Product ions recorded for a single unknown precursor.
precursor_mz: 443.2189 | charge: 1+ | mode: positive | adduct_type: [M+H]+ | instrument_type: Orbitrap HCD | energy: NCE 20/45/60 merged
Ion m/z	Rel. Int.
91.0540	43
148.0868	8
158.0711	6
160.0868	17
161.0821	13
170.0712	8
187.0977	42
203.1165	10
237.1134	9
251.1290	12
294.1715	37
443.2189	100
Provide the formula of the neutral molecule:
C25H26N6O2
Annotated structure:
COc1ccc(NC(=O)N2CCC3(C2)Nc2cccnc2N=C3NCc2ccccc2)cc1
